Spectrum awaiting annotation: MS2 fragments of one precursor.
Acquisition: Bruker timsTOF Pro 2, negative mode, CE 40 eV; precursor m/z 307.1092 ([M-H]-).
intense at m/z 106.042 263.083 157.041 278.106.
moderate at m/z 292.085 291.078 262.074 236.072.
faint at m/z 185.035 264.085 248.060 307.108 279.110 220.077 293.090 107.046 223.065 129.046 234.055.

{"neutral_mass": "308.1161", "fragments": "292.085 C17H12N2O3-; 278.106 C17H14N2O2-; 263.083 C16H11N2O2-; 157.041 C9H5N2O-; 106.042 C7H6O-", "neutral_losses": "CH3 (a methyl radical) to 292.085", "formula": "C18H16N2O3", "rdbe": "12", "smiles": "O=C(Nc1ccc(-c2cnco2)cc1)c1ccc(C)c(OC)c1", "name": "3-methoxy-4-methyl-N-[4-(1,3-oxazol-5-yl)phenyl]benzamide"}
